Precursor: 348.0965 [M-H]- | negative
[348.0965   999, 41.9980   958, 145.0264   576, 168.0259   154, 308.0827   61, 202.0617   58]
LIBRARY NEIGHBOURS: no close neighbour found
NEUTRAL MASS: 349.1038
FORMULA: C17H14F3N3O2
FRAGMENTS: 308.0827 C17H11FN3O2-, 145.0264 C7H4F3-, 41.9980 CNO-
RDBE: 11
GROUPS: amide, benzene ring, furan, pyrazole, trifluoromethyl
SMILES: Cn1nccc1-c1ccc(CNC(=O)c2ccccc2C(F)(F)F)o1
INSTRUMENT: Orbitrap ID-X
COLLISION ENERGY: 20% (normalized)
